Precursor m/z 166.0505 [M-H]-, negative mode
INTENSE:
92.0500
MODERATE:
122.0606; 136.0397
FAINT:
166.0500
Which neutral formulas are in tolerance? C6H11F2NS (-1.5 ppm), C8H9NO3 (-2.8 ppm)
Assigned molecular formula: C8H9NO3
What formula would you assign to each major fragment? 136.0397 C7H6NO2-; 122.0606 C7H8NO-; 92.0500 C6H6N-
Double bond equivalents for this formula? 5
What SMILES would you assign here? O=C(O)c1cc2c([nH]1)CCOC2
MS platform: Orbitrap ID-X
Energy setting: NCE 30
